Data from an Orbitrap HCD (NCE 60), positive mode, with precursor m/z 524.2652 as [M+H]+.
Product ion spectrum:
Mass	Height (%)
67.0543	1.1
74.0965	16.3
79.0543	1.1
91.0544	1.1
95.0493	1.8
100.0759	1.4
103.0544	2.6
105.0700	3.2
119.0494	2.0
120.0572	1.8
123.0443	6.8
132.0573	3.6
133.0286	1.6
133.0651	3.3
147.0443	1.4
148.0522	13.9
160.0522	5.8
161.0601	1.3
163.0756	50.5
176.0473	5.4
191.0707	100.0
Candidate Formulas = C27H38FNO8 (-0.4 ppm), C26H34ClN9O (+0.8 ppm), C30H37NO7 (+1.8 ppm), C22H41N3O9S (+3.0 ppm), C23H40ClF2N5O2S (+3.8 ppm); 114 CHNOPSFCl formulas within 5 ppm
Formula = C30H37NO7
Name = TML-6
Smiles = CCN(CC)C(=O)CC(C)(C(=O)C=Cc1ccc(OC)c(OC)c1)C(=O)C=Cc1ccc(OC)c(OC)c1
